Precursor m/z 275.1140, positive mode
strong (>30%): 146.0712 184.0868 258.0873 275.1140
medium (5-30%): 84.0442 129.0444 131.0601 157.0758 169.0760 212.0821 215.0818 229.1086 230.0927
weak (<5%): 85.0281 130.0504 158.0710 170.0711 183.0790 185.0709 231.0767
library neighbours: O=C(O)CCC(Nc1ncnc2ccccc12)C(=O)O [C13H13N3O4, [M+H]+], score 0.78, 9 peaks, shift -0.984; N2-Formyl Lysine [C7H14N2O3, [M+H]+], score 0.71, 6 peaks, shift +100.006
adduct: [M+H]+
formula: C13H14N4O3
fragments: 258.0873 C13H12N3O3+, 184.0868 C11H10N3+, 146.0712 C8H8N3+
neutral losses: H3N (ammonia) to 258.0873; C5H7NO3 (pyroglutamic acid) to 146.0712
smiles: NC(=O)CCC(Nc1ncnc2ccccc12)C(=O)O
instrument: Orbitrap ID-X
collision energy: NCE 20/30/60 merged
